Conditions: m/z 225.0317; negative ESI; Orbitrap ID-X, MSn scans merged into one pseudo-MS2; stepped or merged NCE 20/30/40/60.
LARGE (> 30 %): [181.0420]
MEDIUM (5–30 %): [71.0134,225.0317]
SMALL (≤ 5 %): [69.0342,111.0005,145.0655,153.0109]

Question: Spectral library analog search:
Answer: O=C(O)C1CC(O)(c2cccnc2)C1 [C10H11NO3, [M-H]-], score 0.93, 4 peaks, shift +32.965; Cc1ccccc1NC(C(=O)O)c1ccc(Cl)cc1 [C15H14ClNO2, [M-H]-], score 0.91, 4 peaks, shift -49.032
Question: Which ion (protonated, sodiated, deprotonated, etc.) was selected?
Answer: [M-H]-
Question: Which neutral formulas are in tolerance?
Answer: C9H7FN2O4 (0.0 ppm), C7H9F3N2OS (+0.9 ppm), C5H12ClN4O2P (+1.5 ppm), C10H11O4P (-2.3 ppm), C11H11ClO3 (-3.1 ppm); 7 CHNOPSFCl formulas within 5 ppm
Question: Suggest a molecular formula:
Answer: C11H11ClO3
Question: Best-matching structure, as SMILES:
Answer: O=C(O)C1CC(O)(c2cccc(Cl)c2)C1
Question: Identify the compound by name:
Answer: 3-(3-chlorophenyl)-3-hydroxycyclobutane-1-carboxylic acid
